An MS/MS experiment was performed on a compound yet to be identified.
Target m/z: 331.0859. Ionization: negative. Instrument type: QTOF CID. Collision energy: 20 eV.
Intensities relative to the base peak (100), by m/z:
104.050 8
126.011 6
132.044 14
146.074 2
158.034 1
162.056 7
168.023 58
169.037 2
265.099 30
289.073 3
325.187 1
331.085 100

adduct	[M-H]-
formula	C17H17ClN2O3
smiles	CC(=O)Nc1ccc(Cl)c(C(=O)NC(CO)c2ccccc2)c1
